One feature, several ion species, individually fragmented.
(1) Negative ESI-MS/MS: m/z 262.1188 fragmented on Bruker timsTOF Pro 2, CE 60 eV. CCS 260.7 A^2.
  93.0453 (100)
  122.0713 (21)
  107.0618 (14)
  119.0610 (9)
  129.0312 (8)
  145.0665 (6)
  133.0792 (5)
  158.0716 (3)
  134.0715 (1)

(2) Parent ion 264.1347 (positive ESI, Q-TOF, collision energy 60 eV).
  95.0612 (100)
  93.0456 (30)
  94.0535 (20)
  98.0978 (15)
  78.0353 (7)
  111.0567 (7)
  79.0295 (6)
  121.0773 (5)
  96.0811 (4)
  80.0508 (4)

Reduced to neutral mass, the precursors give 263.1261 from 262.1188 as [M-H]-, 263.1274 from 264.1347 as [M+H]+.
Formula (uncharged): C13H17N3O3
Main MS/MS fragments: from the [M-H]- precursor, 158.0716 C9H8N3-; 122.0713 C6H8N3-; 93.0453 C5H5N2-
Annotated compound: 1-(2-methylpyrimidine-4-carbonyl)azepane-2-carboxylic acid
What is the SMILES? Cc1nccc(C(=O)N2CCCCCC2C(=O)O)n1
